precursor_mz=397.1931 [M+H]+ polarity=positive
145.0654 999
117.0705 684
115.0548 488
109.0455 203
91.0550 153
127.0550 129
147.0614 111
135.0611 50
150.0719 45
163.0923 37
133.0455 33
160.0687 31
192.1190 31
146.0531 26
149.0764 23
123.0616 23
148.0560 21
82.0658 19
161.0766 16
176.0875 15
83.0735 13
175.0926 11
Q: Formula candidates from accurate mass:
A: C23H25FN2O3 (+2.3 ppm), C12H27F3N4O7 (+6.7 ppm), C20H26F6O (-7.5 ppm), C19H21FN8O (+9.1 ppm), C15H26F2N4O6 (+9.5 ppm); 90 CHNOPSFCl formulas within 10 ppm
Q: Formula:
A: C23H25FN2O3
Q: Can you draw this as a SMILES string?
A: CC(NC(=O)N1CCC(O)(Cc2ccc(F)cc2)CC1)c1cc2ccccc2o1
Q: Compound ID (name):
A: N-[(1R)-1-(1-benzofuran-2-yl)ethyl]-4-[(4-fluorophenyl)methyl]-4-hydroxypiperidine-1-carboxamide
Q: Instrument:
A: Bruker timsTOF Pro 2
Q: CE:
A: 60 eV
Q: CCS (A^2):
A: 201.2
